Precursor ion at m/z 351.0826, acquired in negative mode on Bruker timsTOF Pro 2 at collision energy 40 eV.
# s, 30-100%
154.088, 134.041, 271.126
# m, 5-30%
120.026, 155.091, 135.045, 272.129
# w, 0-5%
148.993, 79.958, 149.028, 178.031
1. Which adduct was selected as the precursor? [M-H]-
2. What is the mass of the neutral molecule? 352.0893
3. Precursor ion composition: C16H16FN2O4S-
4. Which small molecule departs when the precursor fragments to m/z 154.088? C8H4FNO2S
5. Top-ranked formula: C16H17FN2O4S
6. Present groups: carboxylic acid; nitrile; sulfonamide; benzene ring; pyrrolidine; aryl fluoride
7. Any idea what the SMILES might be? N#Cc1cc(F)ccc1CS(=O)(=O)N1CC2CCCC2C1C(=O)O
